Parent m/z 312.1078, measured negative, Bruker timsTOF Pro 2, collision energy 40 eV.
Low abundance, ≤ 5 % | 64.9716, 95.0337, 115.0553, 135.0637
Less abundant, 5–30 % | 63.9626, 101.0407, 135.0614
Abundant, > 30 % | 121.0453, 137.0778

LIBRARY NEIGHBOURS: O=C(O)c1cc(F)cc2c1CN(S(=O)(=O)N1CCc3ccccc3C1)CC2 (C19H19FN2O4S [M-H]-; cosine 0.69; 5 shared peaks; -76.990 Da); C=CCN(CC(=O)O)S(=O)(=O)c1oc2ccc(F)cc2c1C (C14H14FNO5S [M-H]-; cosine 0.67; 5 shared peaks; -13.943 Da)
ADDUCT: [M-H]-
FORMULA: C15H20FNO3S
PRECURSOR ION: C15H19FNO3S-
SMILES: CCC(C(=O)NC1CCS(=O)(=O)CC1)c1ccc(F)cc1
